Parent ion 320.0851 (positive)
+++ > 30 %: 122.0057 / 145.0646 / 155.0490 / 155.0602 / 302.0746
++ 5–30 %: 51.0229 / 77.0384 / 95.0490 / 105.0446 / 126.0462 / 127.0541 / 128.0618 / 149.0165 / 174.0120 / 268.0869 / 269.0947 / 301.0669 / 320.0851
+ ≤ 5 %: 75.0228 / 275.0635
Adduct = [M+H]+
Formula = C18H13N3OS
Rdbe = 14
Smiles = Cc1ccc2nsnc2c1NC(=O)c1cccc2ccccc12
Instrument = Orbitrap ID-X, MSn scans merged into one pseudo-MS2
Collision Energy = stepped or merged NCE 15/20/40/60
